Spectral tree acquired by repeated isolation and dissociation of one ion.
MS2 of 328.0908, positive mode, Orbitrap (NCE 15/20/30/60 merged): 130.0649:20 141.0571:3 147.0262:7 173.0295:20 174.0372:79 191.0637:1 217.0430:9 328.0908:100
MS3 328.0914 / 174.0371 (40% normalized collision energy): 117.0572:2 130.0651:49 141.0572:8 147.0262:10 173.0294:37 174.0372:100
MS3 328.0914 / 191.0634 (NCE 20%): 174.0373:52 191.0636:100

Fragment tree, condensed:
C17H15FN3OS+, minus C7H7FN2O gives C10H8NS+
C17H15FN3OS+, minus C7H4FNO gives C10H11N2S+
adduct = [M+H]+
formula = C17H14FN3OS
smiles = O=C(NCc1cccnc1-c1cccs1)Nc1ccccc1F
